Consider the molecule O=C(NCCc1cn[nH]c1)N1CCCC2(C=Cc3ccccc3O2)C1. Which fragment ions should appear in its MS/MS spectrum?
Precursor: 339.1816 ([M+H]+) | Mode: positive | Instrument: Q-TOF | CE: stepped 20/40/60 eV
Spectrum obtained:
TALL (over 30%): 202.1233 [C13H16NO+] | MEDIUM (5 to 30%): 109.0892 [C7H11N+],228.1028 [C14H14NO2+],339.1816 [C19H23N4O2+] | SHORT (up to 5%): 91.0548 [C7H7+],107.0498 [C7H7O+],157.0665 [C11H9O+],200.1079 [C13H14NO+]
